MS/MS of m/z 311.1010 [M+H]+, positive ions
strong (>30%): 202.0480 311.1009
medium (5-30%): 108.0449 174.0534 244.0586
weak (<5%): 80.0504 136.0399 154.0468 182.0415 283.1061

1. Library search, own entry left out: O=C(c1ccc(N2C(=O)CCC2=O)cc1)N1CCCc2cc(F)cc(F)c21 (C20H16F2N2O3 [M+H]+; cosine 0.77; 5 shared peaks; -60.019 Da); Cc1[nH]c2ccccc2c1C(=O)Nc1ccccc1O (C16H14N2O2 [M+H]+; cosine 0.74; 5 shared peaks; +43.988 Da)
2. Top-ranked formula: C15H13F3N2O2
3. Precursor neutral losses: CO (carbon monoxide) to 283.1061
4. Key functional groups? amide, benzene ring, aryl fluoride
5. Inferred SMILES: C1(c2cc(C(=O)N(CC(F)F)c3ccc(F)cc3)on2)CC1
6. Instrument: Bruker timsTOF Pro 2
7. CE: 20 eV
8. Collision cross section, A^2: 167.5
